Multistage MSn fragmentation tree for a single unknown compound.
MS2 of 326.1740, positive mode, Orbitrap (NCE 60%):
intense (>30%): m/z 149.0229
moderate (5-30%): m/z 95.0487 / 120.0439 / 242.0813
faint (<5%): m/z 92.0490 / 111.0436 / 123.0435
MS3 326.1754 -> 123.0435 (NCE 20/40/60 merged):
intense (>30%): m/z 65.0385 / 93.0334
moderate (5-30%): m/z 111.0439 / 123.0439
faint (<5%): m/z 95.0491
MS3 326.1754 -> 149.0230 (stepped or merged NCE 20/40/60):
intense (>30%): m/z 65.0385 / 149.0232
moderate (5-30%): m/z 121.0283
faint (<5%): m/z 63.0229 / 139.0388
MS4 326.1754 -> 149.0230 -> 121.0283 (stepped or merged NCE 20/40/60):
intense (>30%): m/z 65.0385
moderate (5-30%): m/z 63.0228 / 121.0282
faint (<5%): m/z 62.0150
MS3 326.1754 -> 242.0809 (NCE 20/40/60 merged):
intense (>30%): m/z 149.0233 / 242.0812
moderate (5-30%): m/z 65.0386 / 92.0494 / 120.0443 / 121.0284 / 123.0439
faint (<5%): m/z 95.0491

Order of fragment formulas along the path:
C20H24NO3+ -(C13H17NO)-> C7H7O2+
C20H24NO3+ -(C12H19N)-> C8H5O3+ -(CO)-> C7H5O2+
C20H24NO3+ -(C6H12)-> C14H12NO3+
adduct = [M+H]+
formula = C20H23NO3
smiles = CC(C)c1cccc(C(C)C)c1NC(=O)c1ccc2c(c1)OCO2
